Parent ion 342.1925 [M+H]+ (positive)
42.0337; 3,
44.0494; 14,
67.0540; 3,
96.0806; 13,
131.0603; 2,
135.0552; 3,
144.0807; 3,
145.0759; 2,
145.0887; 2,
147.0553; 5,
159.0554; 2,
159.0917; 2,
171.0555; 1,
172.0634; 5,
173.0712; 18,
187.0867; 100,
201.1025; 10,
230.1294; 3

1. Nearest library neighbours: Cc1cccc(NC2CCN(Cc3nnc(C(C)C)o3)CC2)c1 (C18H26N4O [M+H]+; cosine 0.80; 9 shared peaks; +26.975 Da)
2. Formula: C18H23N5O2
3. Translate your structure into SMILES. CC(C)c1noc(CN2CCC(n3c(=O)[nH]c4ccccc43)CC2)n1
4. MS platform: Orbitrap ID-X
5. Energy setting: NCE 60%
